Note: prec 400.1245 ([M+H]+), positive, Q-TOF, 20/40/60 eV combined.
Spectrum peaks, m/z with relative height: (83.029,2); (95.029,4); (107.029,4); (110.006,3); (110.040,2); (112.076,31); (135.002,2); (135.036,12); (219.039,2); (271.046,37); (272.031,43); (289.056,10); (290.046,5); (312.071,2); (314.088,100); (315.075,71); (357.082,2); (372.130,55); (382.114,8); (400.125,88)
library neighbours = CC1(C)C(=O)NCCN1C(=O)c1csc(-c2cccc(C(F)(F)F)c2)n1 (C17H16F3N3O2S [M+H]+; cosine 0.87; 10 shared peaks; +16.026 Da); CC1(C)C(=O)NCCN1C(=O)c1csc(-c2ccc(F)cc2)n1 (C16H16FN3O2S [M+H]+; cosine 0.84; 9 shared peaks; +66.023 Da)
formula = C19H18FN5O2S
fragments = 372.130 C18H19FN5OS+, 315.075 C15H12FN4OS+, 314.088 C15H13FN5S+
neutral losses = CO (carbon monoxide) to 372.130
smiles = CC1(C)C(=O)NCCN1C(=O)c1nc(-c2cccs2)n(-c2ccc(F)cc2)n1
